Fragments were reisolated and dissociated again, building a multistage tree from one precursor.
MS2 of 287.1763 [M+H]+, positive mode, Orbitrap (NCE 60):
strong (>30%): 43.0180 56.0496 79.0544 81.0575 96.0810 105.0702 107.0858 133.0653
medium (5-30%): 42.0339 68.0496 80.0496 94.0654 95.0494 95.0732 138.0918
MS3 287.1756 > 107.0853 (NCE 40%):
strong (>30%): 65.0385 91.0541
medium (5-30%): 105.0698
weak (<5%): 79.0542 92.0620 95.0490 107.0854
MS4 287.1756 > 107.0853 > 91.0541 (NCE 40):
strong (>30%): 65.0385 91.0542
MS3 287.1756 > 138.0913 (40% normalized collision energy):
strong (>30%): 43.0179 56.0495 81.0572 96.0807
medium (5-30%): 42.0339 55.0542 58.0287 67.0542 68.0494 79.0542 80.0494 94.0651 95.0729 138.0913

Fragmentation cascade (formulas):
C17H23N2O2+ -(C9H12N2O2)-> C8H11+ -(CH4)-> C7H7+
C17H23N2O2+ -(C9H11NO)-> C8H12NO+
{"formula": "C17H22N2O2", "smiles": "CCC(NC(=O)c1ccc(C)cc1C)c1c(C)noc1C"}
